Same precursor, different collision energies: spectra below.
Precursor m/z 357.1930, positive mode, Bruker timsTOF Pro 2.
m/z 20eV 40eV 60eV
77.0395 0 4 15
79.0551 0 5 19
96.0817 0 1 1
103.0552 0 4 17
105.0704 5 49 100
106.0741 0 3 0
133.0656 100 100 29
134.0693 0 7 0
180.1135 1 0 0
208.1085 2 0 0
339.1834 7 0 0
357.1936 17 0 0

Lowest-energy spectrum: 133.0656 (C9H9O+) on top. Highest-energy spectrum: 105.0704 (C8H9+) on top.
Q: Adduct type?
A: [M+H]+
Q: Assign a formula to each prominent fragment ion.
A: 133.0656 C9H9O+, 105.0704 C8H9+, 103.0552 C8H7+, 79.0551 C6H7+, 77.0395 C6H5+
Q: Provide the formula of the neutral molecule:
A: C19H24N4O3
Q: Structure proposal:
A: N(C(=O)c1cc(C)ccc1C)C1CCCCN(Cc2nc(C)no2)C1=O
